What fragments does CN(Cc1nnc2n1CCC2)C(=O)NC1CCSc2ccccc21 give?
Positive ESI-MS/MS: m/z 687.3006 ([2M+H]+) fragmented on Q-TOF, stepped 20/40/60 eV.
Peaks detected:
110.0708(23%) [C5H8N3+];
149.0428(11%) [C9H9S+];
153.1137(91%) [C7H13N4+];
154.1213(2%);
196.1197(24%) [C8H14N5O+];
344.1541(100%) [C17H22N5OS+]
Ion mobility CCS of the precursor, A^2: 250.3
